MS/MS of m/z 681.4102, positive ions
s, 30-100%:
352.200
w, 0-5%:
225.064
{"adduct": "[2M+Na]+", "formula": "C19H27N3O2", "rdbe": "8", "smiles": "CN(C(=O)NCC1CC(=O)Nc2ccccc21)C1CCCCCC1", "instrument": "Bruker timsTOF Pro 2", "collision_energy": "40 eV", "ccs": "264.0"}
